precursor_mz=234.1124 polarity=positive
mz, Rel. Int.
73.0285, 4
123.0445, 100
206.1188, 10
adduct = [M+H-H2O]+
neutral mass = 251.1158
candidate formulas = C13H17NO4 (-0.3 ppm), C11H19F2NOS (+0.6 ppm), C8H18ClN5O2 (+3.1 ppm), C7H18N5O3P (+3.8 ppm), C10H18FNO5 (-4.8 ppm)
formula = C13H17NO4
fragments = 123.0445 C7H7O2+, 73.0285 C3H5O2+
groups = carboxylic acid, amide, piperidine, furan
smiles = Cc1cc(C)c(C(=O)N2CCCCC2C(=O)O)o1
instrument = Orbitrap ID-X
collision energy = 30% (normalized)
